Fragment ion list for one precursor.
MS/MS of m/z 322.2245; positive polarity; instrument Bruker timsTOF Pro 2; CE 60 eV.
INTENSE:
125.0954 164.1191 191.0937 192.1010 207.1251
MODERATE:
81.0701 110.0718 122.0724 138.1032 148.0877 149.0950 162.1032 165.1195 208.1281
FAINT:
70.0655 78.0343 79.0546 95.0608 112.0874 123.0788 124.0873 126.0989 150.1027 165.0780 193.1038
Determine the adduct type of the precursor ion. [M+H]+. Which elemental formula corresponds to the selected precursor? C16H28N5O2+. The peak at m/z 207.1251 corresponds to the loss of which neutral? C6H13NO. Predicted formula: C16H27N5O2. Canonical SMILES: CC(C)c1nnc2n1CC(NC(=O)N1CCCC1CCO)CC2.
